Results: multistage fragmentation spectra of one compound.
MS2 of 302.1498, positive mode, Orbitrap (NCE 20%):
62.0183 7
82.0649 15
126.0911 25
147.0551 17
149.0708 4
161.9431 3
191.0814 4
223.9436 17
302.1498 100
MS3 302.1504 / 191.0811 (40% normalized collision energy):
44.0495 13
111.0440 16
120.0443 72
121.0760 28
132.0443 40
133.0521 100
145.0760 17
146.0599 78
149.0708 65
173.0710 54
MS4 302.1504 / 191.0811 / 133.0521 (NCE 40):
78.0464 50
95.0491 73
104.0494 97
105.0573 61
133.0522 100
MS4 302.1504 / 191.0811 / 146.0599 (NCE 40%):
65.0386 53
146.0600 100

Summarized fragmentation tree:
C16H20N3O3+, minus C6H9NO gives C10H11N2O2+, minus C2H4NO gives C8H7NO+
C16H20N3O3+, minus C6H9NO gives C10H11N2O2+, minus CH3NO gives C9H8NO+
Q: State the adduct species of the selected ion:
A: [M+H]+
Q: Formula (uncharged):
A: C16H19N3O3
Q: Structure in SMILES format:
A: c1ccc2c(c1)OCC(c1noc(CC3CCNCC3)n1)O2
